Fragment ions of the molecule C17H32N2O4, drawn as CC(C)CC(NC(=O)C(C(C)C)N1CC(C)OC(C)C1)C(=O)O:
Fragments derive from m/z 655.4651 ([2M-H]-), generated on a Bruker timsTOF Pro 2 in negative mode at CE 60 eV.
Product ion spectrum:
126.128; 22,
130.087; 302,
197.166; 112,
223.181; 26,
239.213; 48,
283.239; 88,
327.230; 1000
Ion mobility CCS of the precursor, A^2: 262.1
